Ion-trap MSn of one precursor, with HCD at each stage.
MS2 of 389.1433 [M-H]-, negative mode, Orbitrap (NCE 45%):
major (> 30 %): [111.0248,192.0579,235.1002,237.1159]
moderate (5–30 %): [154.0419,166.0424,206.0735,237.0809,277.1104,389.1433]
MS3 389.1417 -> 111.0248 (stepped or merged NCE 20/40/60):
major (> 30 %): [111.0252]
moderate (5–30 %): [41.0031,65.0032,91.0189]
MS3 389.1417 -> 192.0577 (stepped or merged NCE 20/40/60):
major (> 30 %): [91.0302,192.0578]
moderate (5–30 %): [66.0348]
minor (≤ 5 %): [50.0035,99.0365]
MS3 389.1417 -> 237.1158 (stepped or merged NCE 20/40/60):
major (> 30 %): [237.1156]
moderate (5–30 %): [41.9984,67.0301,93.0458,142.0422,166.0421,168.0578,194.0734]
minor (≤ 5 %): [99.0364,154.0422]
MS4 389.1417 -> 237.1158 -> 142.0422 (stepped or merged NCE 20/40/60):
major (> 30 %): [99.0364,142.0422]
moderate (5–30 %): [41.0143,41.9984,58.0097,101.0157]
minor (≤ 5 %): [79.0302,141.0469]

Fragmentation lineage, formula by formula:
C19H19F2N4O3- -(C13H15FN4O2)-> C6H4FO-
C19H19F2N4O3- -(C10H12FNO2)-> C9H7FN3O-
C19H19F2N4O3- -(C8H5FO2)-> C11H14FN4O- -(C6H9N)-> C5H5FN3O-
{"formula": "C19H20F2N4O3", "smiles": "Cc1nc(N2CC3CN(C(=O)COc4ccccc4F)CC3C2)[nH]c(=O)c1F"}
